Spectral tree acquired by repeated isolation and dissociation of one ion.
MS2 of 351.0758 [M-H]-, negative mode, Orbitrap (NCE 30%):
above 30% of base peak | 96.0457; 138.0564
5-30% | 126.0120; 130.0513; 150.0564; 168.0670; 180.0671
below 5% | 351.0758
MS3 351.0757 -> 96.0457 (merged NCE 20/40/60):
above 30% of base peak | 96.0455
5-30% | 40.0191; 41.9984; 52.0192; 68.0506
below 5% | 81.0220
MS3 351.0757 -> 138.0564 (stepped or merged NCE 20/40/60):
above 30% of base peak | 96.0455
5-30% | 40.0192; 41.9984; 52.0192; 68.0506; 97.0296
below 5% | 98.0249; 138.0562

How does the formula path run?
C16H16ClN2O5- -(C11H10ClNO4)-> C5H6NO-
C16H16ClN2O5- -(C9H8ClNO3)-> C7H8NO2-
Formula	C16H17ClN2O5
Smiles	O=C(NC1(C(=O)O)CCOC1)C1CC(=O)N(c2ccccc2Cl)C1
